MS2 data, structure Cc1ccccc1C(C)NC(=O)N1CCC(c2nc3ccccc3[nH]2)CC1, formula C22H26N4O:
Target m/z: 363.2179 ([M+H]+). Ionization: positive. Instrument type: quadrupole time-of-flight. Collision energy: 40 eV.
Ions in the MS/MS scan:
above 30% of base peak: 119.086 [C9H11+],228.113 [C13H14N3O+] | 5-30%: 91.055 [C7H7+],185.108 [C12H13N2+],202.134 [C12H16N3+] | below 5%: 117.070 [C9H9+],158.084 [C10H10N2+],200.119 [C12H14N3+]
